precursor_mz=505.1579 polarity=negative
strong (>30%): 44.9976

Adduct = [M+HCOO]-
Neutral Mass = 460.1592
Formula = C19H26F2N4O5S
Precursor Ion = C20H27F2N4O7S-
Smiles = CCOC(=O)N1CCN(c2nc(F)c3c(c2F)S(=O)(=O)CCN3CC2CCCO2)CC1
Instrument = Orbitrap ID-X
Collision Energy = stepped or merged NCE 15/20/60
